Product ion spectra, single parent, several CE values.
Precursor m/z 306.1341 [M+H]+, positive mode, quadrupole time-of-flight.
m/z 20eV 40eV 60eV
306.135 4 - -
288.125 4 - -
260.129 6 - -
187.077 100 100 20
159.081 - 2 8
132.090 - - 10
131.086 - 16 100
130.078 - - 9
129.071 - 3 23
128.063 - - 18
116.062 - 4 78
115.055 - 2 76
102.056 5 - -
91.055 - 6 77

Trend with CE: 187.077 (C12H11O2+) dominant early, 131.086 (C10H11+) dominant late.
MS2 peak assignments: 187.077 C12H11O2+; 131.086 C10H11+; 129.071 C10H9+; 128.063 C10H8+; 116.062 C9H8+; 115.055 C9H7+
Provide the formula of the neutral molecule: C16H19NO5
Proposed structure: Cc1ccc(C)c2c(C)c(C(=O)NC(C(=O)O)C(C)O)oc12
